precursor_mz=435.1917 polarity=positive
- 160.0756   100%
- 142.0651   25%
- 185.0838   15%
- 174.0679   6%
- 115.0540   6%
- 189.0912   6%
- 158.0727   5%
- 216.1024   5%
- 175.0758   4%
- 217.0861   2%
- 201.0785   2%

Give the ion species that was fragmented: [M+H]+
Formula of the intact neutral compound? C25H26N2O5
Which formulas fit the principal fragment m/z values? 216.1024 C13H14NO2+, 189.0912 C12H13O2+, 185.0838 C12H11NO+, 174.0679 C11H10O2+, 160.0756 C10H10NO+, 158.0727 C11H10O+, 142.0651 C10H8N+, 115.0540 C9H7+
Report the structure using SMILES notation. COC(=O)CC1c2cc(OC)c(OC)cc2CCN1C(=O)c1cc(C)c2ccccc2n1
Instrument: Orbitrap ID-X
CE: 60% (normalized)
